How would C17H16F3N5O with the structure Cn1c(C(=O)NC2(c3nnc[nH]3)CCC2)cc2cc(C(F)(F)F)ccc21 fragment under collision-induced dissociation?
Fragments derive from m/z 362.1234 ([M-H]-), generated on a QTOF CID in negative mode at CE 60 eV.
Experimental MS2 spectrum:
# m/z (Th)	height (%)
68.0252	3
92.0262	100
93.0216	10
105.0335	5
120.0573	55
135.0318	32
178.0482	6
184.0373	4
196.0383	34
198.0543	17
CCS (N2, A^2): 184.3
